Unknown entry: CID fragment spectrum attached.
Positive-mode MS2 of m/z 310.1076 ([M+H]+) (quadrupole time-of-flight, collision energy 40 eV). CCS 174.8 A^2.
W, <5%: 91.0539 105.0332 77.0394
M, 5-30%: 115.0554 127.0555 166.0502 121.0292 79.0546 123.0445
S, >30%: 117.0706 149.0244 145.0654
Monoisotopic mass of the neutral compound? 309.1001
Annotated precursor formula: C18H16NO4+
What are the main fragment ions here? 149.0244 C8H5O3+, 145.0654 C10H9O+, 127.0555 C10H7+, 117.0706 C9H9+, 115.0554 C9H7+
Q: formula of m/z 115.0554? C9H7+
Single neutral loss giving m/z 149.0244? C10H11NO
Any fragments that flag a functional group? 105.0332 = benzoyl; 77.0394 = phenyl
Which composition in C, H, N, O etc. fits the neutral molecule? C18H15NO4
Rings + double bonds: 12
functional_groups: carboxylic acid; amide; benzene ring; furan
Compound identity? 4-{[2-(1-benzofuran-2-yl)ethyl]carbamoyl}benzoic acid
Putative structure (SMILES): c1c(CCNC(=O)c2ccc(C(=O)O)cc2)oc2ccccc12
